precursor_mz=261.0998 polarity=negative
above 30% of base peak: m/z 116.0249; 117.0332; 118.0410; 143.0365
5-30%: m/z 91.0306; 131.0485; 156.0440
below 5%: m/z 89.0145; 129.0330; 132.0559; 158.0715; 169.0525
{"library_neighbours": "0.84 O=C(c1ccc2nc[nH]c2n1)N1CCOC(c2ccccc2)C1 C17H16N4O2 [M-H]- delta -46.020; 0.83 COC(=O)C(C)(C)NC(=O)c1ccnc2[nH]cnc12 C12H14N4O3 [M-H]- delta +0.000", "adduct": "[M-H]-", "candidate_formulas": "C7H17F3N4OS (-1.7 ppm), C12H14N4O3 (+1.9 ppm), C10H19N2O4P (-4.5 ppm), C6H16F2N4O5 (-6.9 ppm), C11H18O7 (+7.0 ppm); 16 CHNOPSFCl formulas within 10 ppm", "formula": "C12H14N4O3", "fragments": "143.0365 C7H3N4-, 118.0410 C6H4N3-, 116.0249 C6H2N3-", "smiles": "c1nc2c(C(=O)NC(CC)C(=O)OC)ccnc2[nH]1", "instrument": "Bruker timsTOF Pro 2", "collision_energy": "60 eV", "ccs": "160.7"}
